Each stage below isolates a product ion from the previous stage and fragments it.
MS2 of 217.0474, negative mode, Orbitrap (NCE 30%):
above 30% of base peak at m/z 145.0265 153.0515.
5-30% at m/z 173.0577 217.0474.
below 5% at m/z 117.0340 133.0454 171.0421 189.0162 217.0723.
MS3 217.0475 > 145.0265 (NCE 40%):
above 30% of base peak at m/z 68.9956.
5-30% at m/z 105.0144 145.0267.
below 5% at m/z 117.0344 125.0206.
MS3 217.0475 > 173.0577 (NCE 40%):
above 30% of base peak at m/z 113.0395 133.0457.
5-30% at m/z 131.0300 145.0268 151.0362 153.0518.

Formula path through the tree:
C10H8F3O2- -(C3H4O2)-> C7H4F3-
C10H8F3O2- -(CO2)-> C9H8F3-
1. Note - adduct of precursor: [M-H]-
2. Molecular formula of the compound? C10H9F3O2
3. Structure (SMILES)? O=C(O)CCc1ccc(C(F)(F)F)cc1
